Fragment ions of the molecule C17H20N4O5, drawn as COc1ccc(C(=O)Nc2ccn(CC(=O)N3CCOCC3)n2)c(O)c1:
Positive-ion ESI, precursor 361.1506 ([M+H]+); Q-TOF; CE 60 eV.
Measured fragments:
+++ [> 30 %] at m/z 96.0562 [C4H6N3+].
++ [5–30 %] at m/z 69.0454 [C3H5N2+],95.0500 [C6H7O+],100.0763 [C5H10NO+],122.0357 [C5H4N3O+],151.0392 [C8H7O3+].
+ [≤ 5 %] at m/z 79.0298 [C4H3N2+],149.0473 [C6H5N4O+],211.1195 [C9H15N4O2+].
Ion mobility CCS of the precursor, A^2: 191.8
